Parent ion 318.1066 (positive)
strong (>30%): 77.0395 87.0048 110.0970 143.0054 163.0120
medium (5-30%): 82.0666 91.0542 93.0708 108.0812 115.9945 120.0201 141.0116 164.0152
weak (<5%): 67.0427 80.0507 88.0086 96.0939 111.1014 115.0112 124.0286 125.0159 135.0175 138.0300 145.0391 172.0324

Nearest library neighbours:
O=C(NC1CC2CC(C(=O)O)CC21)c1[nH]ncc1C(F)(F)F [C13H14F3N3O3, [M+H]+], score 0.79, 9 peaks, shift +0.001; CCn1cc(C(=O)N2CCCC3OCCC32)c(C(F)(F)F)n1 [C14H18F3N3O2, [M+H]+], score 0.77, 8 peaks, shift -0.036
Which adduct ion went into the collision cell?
[M+H]+
State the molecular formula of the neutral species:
C13H14F3N3O3
Precursor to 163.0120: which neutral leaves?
C8H13NO2
Equivalents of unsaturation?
7
What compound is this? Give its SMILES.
O=C(c1[nH]ncc1C(F)(F)F)N1CCC2(C(=O)O)CCCC12
Which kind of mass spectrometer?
Bruker timsTOF Pro 2
Which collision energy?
60 eV
Collision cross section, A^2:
162.8
